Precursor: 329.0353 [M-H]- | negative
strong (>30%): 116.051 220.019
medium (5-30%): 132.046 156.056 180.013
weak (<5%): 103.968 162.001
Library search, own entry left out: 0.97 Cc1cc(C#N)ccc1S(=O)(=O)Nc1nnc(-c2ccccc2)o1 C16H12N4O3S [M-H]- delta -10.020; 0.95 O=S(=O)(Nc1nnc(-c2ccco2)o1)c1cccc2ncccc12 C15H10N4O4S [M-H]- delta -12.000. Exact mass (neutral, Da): 330.0423. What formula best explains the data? C14H10N4O4S. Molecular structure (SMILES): Cc1cc(C#N)ccc1S(=O)(=O)Nc1nnc(-c2ccco2)o1. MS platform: Bruker timsTOF Pro 2. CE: 40 eV. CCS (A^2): 173.0.
